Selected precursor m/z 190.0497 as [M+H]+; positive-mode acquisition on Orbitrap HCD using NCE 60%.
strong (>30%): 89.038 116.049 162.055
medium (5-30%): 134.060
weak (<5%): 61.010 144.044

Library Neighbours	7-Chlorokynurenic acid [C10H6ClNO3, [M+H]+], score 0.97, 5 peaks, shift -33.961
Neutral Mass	189.0426
Formula	C10H7NO3
Class	Quinoline carboxylic acids
Np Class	Alkaloids > Anthranilic acid alkaloids > Acridone alkaloids
Smiles	O=C(O)c1cc(=O)c2ccccc2[nH]1
Name	kynurenic acid
